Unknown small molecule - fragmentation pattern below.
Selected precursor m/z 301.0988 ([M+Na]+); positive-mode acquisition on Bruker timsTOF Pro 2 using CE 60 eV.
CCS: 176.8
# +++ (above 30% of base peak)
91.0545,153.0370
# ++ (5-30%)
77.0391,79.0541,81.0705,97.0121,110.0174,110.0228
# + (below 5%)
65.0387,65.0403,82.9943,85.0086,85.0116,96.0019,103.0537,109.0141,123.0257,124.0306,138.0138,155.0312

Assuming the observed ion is [M+Na]+, M is 301.0988 - 22.9892 = 278.1096 Da.
Formula: C14H18N2O2S, +2.4 ppm, RDBE 7 (one of 28 candidates at 10 ppm).
Explaining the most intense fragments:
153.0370 C8H9OS+, loss of C6H9N2NaO
138.0138 C7H6OS+, loss of C7H12N2NaO
110.0174 C6H6S+, loss of C8H12N2NaO2
97.0121 C5H5S+, loss of C9H13N2NaO2
Substructures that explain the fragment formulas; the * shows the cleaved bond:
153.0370 *C(=O)c1cc(CC)c(C)s1
97.0121 *c1cc(*)c(C)s1
Structure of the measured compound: 4-ethyl-N,5-dimethyl-N-[(5-methyl-1,2-oxazol-3-yl)methyl]thiophene-2-carboxamide, C14H18N2O2S, CCc1cc(C(=O)N(C)Cc2cc(C)on2)sc1C.
